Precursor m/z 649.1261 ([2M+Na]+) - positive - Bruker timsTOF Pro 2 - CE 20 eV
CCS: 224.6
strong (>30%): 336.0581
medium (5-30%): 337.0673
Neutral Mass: 313.0674
Formula: C13H10F3N3O3
